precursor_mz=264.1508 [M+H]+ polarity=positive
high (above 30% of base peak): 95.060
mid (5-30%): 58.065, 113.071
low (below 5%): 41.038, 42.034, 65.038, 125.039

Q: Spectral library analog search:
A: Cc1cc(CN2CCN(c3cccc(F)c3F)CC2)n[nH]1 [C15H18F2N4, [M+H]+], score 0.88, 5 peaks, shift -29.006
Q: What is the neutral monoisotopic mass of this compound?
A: 263.1434
Q: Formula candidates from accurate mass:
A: C14H18FN3O (+0.5 ppm), C16H22ClN (-2.1 ppm), C11H19F2N3O2 (-3.8 ppm), C17H17N3 (+4.8 ppm)
Q: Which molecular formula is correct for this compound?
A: C14H18FN3O
Q: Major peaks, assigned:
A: 125.039 C7H6FO+, 95.060 C5H7N2+, 58.065 C3H8N+
Q: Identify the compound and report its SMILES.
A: Fc1ccc(OCC(C)NCc2cc(C)[nH]n2)cc1
Q: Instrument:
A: Orbitrap ID-X
Q: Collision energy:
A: NCE 60%
